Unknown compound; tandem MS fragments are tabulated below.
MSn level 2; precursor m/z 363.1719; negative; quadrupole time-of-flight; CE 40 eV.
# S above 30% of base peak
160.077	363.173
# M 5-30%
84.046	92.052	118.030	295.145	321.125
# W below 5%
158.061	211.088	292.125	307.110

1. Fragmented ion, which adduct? [M-H]-
2. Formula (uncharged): C22H24N2O3
3. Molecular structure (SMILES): O=C(Nc1cccc(COCC2CC2)c1)c1cccc(NC(=O)C2CC2)c1
